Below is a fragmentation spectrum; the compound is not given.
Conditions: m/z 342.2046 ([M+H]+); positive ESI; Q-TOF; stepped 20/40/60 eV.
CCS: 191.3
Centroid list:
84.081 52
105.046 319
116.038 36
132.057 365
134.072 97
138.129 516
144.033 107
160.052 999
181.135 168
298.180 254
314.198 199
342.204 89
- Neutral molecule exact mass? 341.1964
- Formula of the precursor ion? C17H24N7O+
- Neutral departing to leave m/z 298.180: C2H4O
- What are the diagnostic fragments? 84.081 = tetrahydropyridinium (piperidine type)
- Elemental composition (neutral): C17H23N7O
- Predicted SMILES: Nc1nnnn1-c1cccc(C(=O)NC2CC(N3CCCCC3)C2)c1
